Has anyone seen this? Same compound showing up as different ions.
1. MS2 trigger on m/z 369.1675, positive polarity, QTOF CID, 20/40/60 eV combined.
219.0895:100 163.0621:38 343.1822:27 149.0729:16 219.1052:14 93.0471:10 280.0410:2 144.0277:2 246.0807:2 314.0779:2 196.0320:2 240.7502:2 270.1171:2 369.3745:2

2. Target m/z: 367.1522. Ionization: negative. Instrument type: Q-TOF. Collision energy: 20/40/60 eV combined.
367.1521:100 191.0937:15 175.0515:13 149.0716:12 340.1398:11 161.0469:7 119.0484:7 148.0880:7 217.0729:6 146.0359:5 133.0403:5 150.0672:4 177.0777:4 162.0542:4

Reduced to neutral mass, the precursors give 368.1602 from 369.1675 as [M+H]+, 368.1595 from 367.1522 as [M-H]-.
formula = C18H20N6O3
fragments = from the [M-H]- precursor, 191.0937 C9H11N4O-, 175.0515 C9H7N2O2-, 161.0469 C7H5N4O-, 149.0716 C8H9N2O-, 119.0484 C8H7O-
smiles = CCN(CC(=O)Nc1ccc(NC(C)=O)cc1)c1ncnc2onc(C)c12
